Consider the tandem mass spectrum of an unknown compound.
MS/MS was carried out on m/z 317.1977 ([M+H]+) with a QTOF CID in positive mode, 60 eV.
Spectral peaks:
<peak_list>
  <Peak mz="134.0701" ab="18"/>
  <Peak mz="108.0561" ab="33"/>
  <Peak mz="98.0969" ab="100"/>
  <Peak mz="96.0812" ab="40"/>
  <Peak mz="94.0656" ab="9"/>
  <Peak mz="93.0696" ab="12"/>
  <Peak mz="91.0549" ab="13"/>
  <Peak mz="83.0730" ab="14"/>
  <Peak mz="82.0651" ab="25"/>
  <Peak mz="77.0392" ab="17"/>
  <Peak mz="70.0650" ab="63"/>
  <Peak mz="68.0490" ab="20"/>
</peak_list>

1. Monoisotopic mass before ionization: 316.1899
2. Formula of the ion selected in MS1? C17H25N4O2+
3. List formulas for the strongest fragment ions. 108.0561 C5H6N3+, 98.0969 C6H12N+, 96.0812 C6H10N+, 83.0730 C5H9N+, 82.0651 C5H8N+, 77.0392 C6H5+, 70.0650 C4H8N+, 68.0490 C4H6N+
4. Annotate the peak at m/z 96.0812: C6H10N+
5. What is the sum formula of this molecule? C17H24N4O2
6. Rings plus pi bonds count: 8
7. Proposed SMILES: Cn1cc(-c2cc(CN3CCCC4C(O)C(C)(C)C43)on2)cn1
